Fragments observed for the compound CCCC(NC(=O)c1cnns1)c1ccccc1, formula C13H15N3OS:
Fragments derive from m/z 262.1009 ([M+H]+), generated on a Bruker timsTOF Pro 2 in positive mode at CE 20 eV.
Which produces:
87.001/100  87.999/2  91.055/14  130.008/7  133.102/3  262.102/13
